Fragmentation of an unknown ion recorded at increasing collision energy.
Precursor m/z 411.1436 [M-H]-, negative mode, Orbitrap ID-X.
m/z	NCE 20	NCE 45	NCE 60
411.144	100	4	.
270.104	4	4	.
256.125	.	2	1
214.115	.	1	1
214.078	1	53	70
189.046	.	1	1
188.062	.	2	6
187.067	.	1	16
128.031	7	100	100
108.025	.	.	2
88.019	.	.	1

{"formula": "C22H19F3N4O", "smiles": "O=C(Nc1cc(F)cc(F)c1)C1CCCN(c2ccnc(-c3ccc(F)cc3)n2)C1"}
